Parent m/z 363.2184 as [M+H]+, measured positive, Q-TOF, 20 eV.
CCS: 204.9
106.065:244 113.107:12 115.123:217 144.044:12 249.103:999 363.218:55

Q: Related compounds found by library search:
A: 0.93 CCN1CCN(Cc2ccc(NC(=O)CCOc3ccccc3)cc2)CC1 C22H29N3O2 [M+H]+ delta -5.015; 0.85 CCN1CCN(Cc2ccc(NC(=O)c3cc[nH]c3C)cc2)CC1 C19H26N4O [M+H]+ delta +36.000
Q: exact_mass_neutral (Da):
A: 362.2107
Q: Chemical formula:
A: C22H26N4O
Q: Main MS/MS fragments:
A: 249.103 C16H13N2O+; 115.123 C6H15N2+; 106.065 C7H8N+
Q: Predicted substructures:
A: amide, tertiary amine, benzene ring, indole, piperazine
Q: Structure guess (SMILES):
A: CCN1CCN(Cc2ccc(NC(=O)c3cc4ccccc4[nH]3)cc2)CC1
